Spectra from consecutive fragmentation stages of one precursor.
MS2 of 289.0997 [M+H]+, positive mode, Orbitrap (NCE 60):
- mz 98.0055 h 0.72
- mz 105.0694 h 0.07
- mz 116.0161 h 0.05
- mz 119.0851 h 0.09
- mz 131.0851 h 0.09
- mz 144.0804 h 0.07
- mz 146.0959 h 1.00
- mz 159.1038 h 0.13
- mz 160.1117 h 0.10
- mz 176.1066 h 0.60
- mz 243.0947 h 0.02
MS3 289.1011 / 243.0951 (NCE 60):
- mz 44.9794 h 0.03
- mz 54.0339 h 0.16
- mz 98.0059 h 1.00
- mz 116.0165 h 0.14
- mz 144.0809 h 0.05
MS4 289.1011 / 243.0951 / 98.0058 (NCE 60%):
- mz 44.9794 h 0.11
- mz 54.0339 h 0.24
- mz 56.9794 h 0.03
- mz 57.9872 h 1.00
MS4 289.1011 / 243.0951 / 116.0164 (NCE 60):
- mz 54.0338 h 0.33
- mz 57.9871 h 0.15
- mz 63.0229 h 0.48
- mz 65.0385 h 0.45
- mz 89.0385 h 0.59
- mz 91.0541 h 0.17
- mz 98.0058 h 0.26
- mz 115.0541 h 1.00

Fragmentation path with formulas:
C15H17N2O2S+, minus CH2O2 gives C14H15N2S+, minus C10H11N gives C4H4NS+
Formula: C15H16N2O2S
Smiles: Cc1cccc2c1CCN(Cc1nccs1)C2C(=O)O
